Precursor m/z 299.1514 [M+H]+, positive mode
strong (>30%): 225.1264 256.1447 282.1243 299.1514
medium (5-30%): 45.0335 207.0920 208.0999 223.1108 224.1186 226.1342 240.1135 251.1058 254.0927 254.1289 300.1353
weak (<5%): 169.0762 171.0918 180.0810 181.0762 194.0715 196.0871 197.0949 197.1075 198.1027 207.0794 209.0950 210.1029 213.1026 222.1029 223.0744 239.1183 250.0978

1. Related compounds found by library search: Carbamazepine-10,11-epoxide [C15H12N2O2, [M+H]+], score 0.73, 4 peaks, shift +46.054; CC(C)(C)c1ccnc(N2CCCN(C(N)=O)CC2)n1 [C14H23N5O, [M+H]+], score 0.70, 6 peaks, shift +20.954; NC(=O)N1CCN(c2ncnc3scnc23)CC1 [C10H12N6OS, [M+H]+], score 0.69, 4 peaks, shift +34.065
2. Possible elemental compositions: C11H21F3N4S (+0.7 ppm), C14H23N2O3P (-1.7 ppm), C8H20ClFN8O (+2.9 ppm), C16H18N4O2 (+3.8 ppm); 13 CHNOPSFCl formulas within 5 ppm
3. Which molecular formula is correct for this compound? C16H18N4O2
4. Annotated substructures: methoxy, urea, pyridine
5. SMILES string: COCc1cncc(-c2cnc3c(c2)CCCN3C(N)=O)c1
6. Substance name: 6-)5-(methoxymethyl)pyridin-3-yl(-3,4-dihydro-2H-1,8-naphthyridine-1-carboxamide
7. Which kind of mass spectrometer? Orbitrap ID-X, MSn scans merged into one pseudo-MS2
8. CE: NCE 20/30/40/60 merged
